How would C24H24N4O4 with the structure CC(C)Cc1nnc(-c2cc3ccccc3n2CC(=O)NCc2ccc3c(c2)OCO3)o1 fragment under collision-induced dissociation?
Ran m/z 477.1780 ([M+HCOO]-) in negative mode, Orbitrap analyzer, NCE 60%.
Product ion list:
Large [30-100%]: [44.998]
Medium [5-30%]: [240.113,142.065,141.045,116.050]
Small [0-5%]: [184.063,155.074,155.061,100.076]
